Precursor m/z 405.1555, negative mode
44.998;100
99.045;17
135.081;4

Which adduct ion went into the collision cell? [M+HCOO]-. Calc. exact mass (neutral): 360.1573. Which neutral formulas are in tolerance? C20H24O6 (0.0 ppm), C18H24ClF3N2 (-2.0 ppm), C17H16N10 (+3.8 ppm), C11H23F3N6O2S (+4.9 ppm); 39 CHNOPSFCl formulas within 5 ppm. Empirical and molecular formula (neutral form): C20H24O6. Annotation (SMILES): O=C(OC1C(C)=CC(=O)C=C(C)CC(O)C2C(=C)C(=O)OC12)C(C)=CC. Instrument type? Orbitrap ID-X. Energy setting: 60% (normalized).
